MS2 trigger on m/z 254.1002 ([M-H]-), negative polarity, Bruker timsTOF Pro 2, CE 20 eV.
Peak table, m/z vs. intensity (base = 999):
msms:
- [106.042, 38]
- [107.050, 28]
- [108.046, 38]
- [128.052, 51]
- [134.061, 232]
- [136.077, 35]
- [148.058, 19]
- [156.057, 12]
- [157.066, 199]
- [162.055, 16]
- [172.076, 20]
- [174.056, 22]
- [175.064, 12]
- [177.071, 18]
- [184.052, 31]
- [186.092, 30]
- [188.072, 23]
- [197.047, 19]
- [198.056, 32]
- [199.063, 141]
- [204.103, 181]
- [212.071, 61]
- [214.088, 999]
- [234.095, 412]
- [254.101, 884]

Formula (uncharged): C13H15F2NO2
Precursor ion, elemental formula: C13H14F2NO2-
Identify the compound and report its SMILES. CC1C(C(=O)N(C)Cc2cccc(O)c2)C1(F)F
What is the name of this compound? rac-(1R,3S)-2,2-difluoro-N-[(3-hydroxyphenyl)methyl]-N,3-dimethylcyclopropane-1-carboxamide
